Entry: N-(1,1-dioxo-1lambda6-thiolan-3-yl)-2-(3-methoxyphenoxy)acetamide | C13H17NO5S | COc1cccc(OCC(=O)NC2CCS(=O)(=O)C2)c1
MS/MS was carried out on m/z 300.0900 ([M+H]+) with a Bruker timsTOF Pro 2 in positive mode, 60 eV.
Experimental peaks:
m/z 109.0646, 5 [C7H9O+] / 107.0496, 25 [C7H7O+] / 94.0422, 5 [C6H6O+] / 92.0258, 74 [C6H4O+] / 79.0549, 7 [C6H7+] / 77.0387, 100 [C6H5+] / 63.0228, 3 [C5H3+]
